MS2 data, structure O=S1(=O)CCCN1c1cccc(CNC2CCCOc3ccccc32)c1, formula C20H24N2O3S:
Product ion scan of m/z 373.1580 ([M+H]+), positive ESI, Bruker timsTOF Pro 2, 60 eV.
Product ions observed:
ABUNDANT (>30%): 91.0548 [C7H7+], 107.0497 [C7H7O+], 147.0811 [C10H11O+]. LESS ABUNDANT (5-30%): 77.0397 [C6H5+], 117.0706 [C9H9+], 118.0659 [C8H8N+], 119.0861 [C9H11+], 128.0626 [C10H8+], 129.0705 [C10H9+], 131.0501 [C9H7O+], 132.0576 [C9H8O+], 210.0589 [C10H12NO2S+]. LOW ABUNDANCE (<5%): 79.0553 [C6H7+], 115.0546 [C9H7+], 119.0498 [C8H7O+], 127.0551 [C10H7+], 145.0656 [C10H9O+].
Ion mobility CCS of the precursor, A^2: 185.1
